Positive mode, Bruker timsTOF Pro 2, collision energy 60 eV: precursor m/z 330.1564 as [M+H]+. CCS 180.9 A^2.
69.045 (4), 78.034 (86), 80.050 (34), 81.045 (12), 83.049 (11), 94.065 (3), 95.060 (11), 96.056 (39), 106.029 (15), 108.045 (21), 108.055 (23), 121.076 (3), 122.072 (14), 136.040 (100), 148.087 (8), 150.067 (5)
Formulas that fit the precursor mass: C16H19N5O3 (+1.0 ppm), C16H27NO2S2 (+2.4 ppm), C10H21F2N5O5 (-5.9 ppm); 41 CHNOPSFCl formulas within 10 ppm. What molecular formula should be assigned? C16H19N5O3. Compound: 2-methoxy-N-[(3S,4S)-3-[(pyrimidin-4-yl)amino]oxan-4-yl]pyridine-3-carboxamide. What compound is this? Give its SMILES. COc1ncccc1C(=O)NC1CCOCC1Nc1ccncn1.
